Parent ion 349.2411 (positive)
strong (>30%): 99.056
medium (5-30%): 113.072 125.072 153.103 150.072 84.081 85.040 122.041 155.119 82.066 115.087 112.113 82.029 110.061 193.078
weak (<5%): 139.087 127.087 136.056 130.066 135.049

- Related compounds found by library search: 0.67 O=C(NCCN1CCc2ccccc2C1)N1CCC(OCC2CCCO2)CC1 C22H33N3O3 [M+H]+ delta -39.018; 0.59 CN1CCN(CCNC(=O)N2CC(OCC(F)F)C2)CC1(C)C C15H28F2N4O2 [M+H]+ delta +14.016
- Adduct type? [M+H]+
- Determine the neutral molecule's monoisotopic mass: 348.2325
- Anyone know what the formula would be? C19H29FN4O
- Write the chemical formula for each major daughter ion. 125.072 C6H9N2O+, 113.072 C5H9N2O+, 99.056 C4H7N2O+
- Key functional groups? tertiary amine, aniline nitrogen, urea, benzene ring, piperidine, aryl fluoride
- Annotated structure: C(C)N(CCNC(=O)N1CCC(Nc2ccccc2F)CC1)C1CC1
- Instrument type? Bruker timsTOF Pro 2
- CE: 60 eV
- CCS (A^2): 191.0
